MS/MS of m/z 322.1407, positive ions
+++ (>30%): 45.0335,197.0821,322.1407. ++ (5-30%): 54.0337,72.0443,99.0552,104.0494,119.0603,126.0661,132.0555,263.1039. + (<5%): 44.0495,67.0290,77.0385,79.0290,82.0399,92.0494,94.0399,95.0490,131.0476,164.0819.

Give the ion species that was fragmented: [M+H]+. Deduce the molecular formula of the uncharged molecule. C16H15N7O. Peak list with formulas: 197.0821 C11H9N4+, 126.0661 C5H8N3O+, 79.0290 C4H3N2+, 67.0290 C3H3N2+, 45.0335 C2H5O+. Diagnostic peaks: 77.0385 = phenyl. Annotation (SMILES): OCCn1cc(Nc2ccc3nnc(-c4ccccc4)n3n2)cn1. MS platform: Orbitrap ID-X, MSn scans merged into one pseudo-MS2. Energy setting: stepped or merged NCE 20/40/45/60.
